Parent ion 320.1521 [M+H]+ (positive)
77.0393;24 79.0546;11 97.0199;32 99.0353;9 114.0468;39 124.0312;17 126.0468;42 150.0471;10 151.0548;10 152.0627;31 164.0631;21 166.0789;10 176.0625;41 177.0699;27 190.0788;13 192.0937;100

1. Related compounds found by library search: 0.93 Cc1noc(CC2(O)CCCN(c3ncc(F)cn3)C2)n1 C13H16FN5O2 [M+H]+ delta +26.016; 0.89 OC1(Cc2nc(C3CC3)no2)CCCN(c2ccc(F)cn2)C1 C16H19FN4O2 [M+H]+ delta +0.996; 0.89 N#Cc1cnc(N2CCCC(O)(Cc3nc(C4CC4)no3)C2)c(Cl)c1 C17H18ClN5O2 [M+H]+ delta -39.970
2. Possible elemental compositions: C15H18FN5O2 (+1.2 ppm), C15H26FNOS2 (+2.6 ppm), C14H23ClFN3O2 (-4.6 ppm), C10H21N7O3S (+6.8 ppm), C9H23ClFN5O4 (+8.0 ppm); 34 CHNOPSFCl formulas within 10 ppm
3. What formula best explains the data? C15H18FN5O2
4. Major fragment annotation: 192.0937 C10H11FN3+, 176.0625 C9H7FN3+, 126.0468 C5H5FN3+
5. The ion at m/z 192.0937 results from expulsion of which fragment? C5H8N2O2
6. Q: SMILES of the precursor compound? OC1(Cc2nc(C3CC3)no2)CCCN(c2ncc(F)cn2)C1
7. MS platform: Bruker timsTOF Pro 2
8. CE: 60 eV
9. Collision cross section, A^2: 169.0
